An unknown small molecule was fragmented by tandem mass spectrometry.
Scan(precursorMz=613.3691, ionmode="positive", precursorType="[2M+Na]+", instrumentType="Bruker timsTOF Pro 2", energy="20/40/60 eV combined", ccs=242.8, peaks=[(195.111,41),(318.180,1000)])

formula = C15H25N3O3
smiles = C#CC(NC(=O)N1CCCN(CCOC)C(=O)C1)C(C)C
name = 4-(2-methoxyethyl)-N-(4-methylpent-1-yn-3-yl)-3-oxo-1,4-diazepane-1-carboxamide
